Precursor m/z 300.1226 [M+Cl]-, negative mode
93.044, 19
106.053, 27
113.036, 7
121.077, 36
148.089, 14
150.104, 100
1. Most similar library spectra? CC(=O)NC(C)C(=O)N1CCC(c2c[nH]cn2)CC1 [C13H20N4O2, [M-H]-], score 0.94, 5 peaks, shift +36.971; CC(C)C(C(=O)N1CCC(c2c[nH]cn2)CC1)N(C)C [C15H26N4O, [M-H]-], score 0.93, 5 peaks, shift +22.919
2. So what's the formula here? C12H19N5O2
3. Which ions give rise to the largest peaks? 150.104 C8H12N3-, 121.077 C7H9N2-, 113.036 C4H5N2O2-, 106.053 C6H6N2-, 93.044 C5H5N2-
4. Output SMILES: CNC(=O)NCC(=O)N1CCC(c2cnc[nH]2)CC1
5. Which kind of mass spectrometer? Bruker timsTOF Pro 2
6. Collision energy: 60 eV
7. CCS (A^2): 165.0
